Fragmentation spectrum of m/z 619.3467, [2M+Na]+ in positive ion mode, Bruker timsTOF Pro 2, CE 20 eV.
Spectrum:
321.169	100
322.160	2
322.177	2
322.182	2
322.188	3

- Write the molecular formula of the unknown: C17H22N4O
- Identify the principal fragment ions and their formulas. 321.169 C17H22N4NaO+
